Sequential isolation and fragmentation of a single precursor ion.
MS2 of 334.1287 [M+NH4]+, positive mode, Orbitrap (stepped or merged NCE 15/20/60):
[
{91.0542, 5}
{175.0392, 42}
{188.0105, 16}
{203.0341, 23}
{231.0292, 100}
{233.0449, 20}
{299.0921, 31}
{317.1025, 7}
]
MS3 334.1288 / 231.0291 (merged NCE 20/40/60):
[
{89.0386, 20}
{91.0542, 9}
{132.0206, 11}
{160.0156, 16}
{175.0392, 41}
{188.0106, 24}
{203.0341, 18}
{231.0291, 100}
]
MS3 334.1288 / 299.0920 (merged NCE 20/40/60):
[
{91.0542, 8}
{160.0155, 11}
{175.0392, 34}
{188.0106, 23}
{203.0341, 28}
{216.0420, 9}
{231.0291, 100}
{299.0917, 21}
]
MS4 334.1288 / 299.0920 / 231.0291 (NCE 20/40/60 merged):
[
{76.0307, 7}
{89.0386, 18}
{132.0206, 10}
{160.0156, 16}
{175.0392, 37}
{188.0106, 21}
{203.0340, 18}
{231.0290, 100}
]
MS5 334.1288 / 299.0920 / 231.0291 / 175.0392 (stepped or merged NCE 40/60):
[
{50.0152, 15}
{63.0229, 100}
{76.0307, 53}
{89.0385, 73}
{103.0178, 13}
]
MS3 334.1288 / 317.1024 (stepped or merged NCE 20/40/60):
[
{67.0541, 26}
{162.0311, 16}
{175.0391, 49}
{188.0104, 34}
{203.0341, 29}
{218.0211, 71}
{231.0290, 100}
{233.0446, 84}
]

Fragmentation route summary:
C17H20NO6+, minus C5H13NO gives C12H7O5+
C17H20NO6+, minus H5NO gives C17H15O5+, minus C5H8 gives C12H7O5+, minus C2O2 gives C10H7O3+
C17H20NO6+, minus H3N gives C17H17O6+
Question: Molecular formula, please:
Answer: C17H16O6
Question: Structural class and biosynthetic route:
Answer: Shikimates and Phenylpropanoids / Coumarins
Question: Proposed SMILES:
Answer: C=C(C)C(O)COc1c2ccoc2c(OC)c2oc(=O)ccc12
Question: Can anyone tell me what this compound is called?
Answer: Apaensin
Question: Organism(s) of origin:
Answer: Angelica dahurica
